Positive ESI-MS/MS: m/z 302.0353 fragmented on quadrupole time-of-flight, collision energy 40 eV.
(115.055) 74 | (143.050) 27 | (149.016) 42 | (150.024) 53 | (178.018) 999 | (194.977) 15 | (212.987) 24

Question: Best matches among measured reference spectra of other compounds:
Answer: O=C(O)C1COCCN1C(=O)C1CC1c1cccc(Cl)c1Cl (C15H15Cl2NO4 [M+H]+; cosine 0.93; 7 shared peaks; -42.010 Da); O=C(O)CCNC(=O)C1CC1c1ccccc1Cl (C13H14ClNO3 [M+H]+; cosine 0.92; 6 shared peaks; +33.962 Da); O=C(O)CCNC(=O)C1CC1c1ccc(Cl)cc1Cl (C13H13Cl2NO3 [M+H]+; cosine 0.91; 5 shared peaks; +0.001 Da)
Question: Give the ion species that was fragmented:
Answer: [M+H]+
Question: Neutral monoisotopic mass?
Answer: 301.0272
Question: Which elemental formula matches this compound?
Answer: C13H13Cl2NO3
Question: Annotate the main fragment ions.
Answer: 150.024 C9H7Cl+, 149.016 C9H6Cl+, 115.055 C9H7+
Question: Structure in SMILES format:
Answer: O=C(O)CCNC(=O)C1CC1c1cccc(Cl)c1Cl
Question: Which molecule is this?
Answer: 3-{[2-(2,3-dichlorophenyl)cyclopropyl]formamido}propanoic acid
